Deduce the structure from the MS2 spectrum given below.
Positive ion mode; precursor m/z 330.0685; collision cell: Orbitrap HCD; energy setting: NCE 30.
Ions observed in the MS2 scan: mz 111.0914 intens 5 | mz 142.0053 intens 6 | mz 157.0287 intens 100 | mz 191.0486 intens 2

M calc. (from [M+H]+): 330.0685 - 1.0073 = 329.0612 Da
Taking C13H16ClN3O3S from the 44 candidates at 5 ppm (+3.4 ppm error, RDBE 7).
The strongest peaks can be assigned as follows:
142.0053 C6H5ClNO+, loss of C7H12N2O2S
111.0914 C6H11N2+, loss of C7H6ClNO3S
The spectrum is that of N-(3-chloro-4-methoxyphenyl)-1-(propan-2-yl)-1H-imidazole-4-sulfonamide, C13H16ClN3O3S, SMILES COc1ccc(NS(=O)(=O)c2cn(C(C)C)cn2)cc1Cl.
Alternative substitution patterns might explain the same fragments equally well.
